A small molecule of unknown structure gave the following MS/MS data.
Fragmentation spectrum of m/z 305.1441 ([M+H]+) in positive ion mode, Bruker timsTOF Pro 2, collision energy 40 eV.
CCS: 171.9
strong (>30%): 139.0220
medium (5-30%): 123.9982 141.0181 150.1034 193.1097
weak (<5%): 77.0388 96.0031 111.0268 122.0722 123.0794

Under [M+H]+, neutral M equals 305.1441 - 1.0073 = 304.1368 Da.
The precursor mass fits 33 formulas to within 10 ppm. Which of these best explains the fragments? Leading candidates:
C12H21FN4O2S -0.3 ppm, 100%
C13H25N2O2PS -2.0 ppm, 96%
C14H25ClN2OS -2.6 ppm, 96%
C15H20N4OS +3.4 ppm, 100%
C12H18F2N4O3 +7.0 ppm, 96%
Result: C15H20N4OS (+3.4 ppm, RDBE 8). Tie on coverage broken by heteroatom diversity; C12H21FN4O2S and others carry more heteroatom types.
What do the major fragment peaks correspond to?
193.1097 C9H13N4O+, loss of C6H8S
150.1034 C8H12N3+, loss of C7H9NOS
139.0220 C7H7OS+, loss of C8H14N4
111.0268 C6H7S+, loss of C9H14N4O
Cleavage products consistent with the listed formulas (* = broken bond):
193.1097 *C(=O)N1CCC(c2nncn2C)CC1
150.1034 *CCC(CC*)c1nncn1C
139.0220 *C(=O)c1ccc(CC)s1
111.0268 *c1ccc(CC)s1
The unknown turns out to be 1-(5-ethylthiophene-2-carbonyl)-4-(4-methyl-4H-1,2,4-triazol-3-yl)piperidine; its formula is C15H20N4OS and its SMILES is CCc1ccc(C(=O)N2CCC(c3nncn3C)CC2)s1.
